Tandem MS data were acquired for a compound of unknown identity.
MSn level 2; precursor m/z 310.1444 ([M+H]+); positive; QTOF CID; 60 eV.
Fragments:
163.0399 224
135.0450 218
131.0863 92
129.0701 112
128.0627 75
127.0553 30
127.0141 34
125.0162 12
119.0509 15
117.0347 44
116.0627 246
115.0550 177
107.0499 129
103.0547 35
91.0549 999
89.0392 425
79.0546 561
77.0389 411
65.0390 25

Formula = C19H19NO3
Groups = carboxylic acid, amide, benzene ring
Smiles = CC1Cc2ccccc2CN1C(=O)c1cccc(CC(=O)O)c1
Name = 2-[3-(3-methyl-1,2,3,4-tetrahydroisoquinoline-2-carbonyl)phenyl]acetic acid
